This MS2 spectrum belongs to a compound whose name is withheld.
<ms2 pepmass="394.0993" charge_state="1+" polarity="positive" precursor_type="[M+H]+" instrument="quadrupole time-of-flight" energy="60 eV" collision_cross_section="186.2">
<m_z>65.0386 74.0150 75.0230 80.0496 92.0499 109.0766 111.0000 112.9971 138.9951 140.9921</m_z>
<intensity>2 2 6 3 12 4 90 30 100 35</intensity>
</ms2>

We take [M+H]+, so the intact neutral weighs 394.0993 - 1.0073 = 393.0920 Da.
My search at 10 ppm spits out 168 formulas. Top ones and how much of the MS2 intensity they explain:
C11H11F4N9O3 -0.2 ppm, 100%
C9H13F6N9S +0.4 ppm, 100%
C18H20ClN3O3S +1.6 ppm, 100%
The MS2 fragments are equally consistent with C18H20ClN3O3S and with C11H11F4N9O3; C18H20ClN3O3S is the formula (+1.6 ppm, RDBE 10).
Observed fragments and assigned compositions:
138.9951 C7H4ClO+, loss of C11H17N3O2S
111.0000 C6H4Cl+, loss of C12H17N3O3S
109.0766 C6H9N2+, loss of C12H12ClNO3S
92.0499 C6H6N+, loss of C12H15ClN2O3S
80.0496 C5H6N+, loss of C13H15ClN2O3S
75.0230 C6H3+, loss of C12H18ClN3O3S
The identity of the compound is O=C(c1cccc(Cl)c1)N1CCCC(S(=O)(=O)NCc2cccnc2)C1, formula C18H20ClN3O3S.
